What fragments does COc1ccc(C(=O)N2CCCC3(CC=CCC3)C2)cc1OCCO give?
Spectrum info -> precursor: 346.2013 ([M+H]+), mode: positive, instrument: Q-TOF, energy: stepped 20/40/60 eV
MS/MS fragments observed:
mz,intensity,formula
77.0388,6,C6H5+
79.0545,4,C6H7+
91.0549,4,C7H7+
93.0705,5,C7H9+
107.0862,2,C8H11+
108.0213,4,
123.0449,13,C7H7O2+
150.1286,4,C10H16N+
151.0397,34,C8H7O3+
178.1231,6,C11H16NO+
195.0660,60,C10H11O4+
346.2019,100,C20H28NO4+
Ion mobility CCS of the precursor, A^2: 182.6
